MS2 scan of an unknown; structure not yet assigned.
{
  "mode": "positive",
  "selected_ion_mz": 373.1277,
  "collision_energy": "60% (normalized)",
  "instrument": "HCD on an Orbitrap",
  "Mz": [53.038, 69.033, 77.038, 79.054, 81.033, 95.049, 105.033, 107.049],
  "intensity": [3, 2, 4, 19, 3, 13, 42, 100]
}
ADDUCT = [M+H-H2O]+
FORMULA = C20H22O8
GROUPS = ester, alcohol, glycoside, benzene ring
SMILES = O=C(OCC1OC(Oc2ccccc2CO)C(O)C(O)C1O)c1ccccc1
NAME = Populin
